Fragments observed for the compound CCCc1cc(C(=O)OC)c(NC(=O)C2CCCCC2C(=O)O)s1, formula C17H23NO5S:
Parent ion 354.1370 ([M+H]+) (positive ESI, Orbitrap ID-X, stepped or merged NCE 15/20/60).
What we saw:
>30%: 81.0699; 168.0479; 200.0742. 5-30%: 155.0703; 304.1004. <5%: 79.0542; 98.0059; 107.0730; 112.0217; 113.0420; 140.0530; 336.1267.
